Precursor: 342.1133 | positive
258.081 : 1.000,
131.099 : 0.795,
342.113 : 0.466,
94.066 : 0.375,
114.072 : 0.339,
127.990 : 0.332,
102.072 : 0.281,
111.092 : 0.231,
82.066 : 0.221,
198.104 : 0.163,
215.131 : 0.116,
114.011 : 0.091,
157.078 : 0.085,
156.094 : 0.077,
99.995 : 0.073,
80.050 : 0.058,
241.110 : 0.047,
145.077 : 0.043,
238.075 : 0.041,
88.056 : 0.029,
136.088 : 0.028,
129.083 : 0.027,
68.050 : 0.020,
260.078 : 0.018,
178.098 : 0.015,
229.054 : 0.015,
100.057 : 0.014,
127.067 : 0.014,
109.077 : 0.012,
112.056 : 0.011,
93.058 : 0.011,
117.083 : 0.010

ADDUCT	[M+H]+
CANDIDATE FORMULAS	C14H17ClFN5O2 (+1.6 ppm), C20H12FN5 (-4.8 ppm), C17H21F2NS2 (-6.8 ppm), C9H19F4N3O4S (+8.2 ppm), C15H20NO6P (+9.4 ppm); 73 CHNOPSFCl formulas within 10 ppm
FORMULA	C14H17ClFN5O2
PRECURSOR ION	C14H18ClFN5O2+
FRAGMENTS	258.081 C11H14ClFN3O+, 215.131 C9H16FN4O+, 131.099 C6H12FN2+, 127.990 C5H3ClNO+, 114.072 C6H9FN+, 111.092 C6H11N2+, 102.072 C5H9FN+, 82.066 C5H8N+
SMILES	Cc1nc(CN2CC(F)CC2CNC(=O)c2cc(Cl)c[nH]2)no1
INSTRUMENT	Bruker timsTOF Pro 2
COLLISION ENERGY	stepped 20/40/60 eV
CCS	178.6
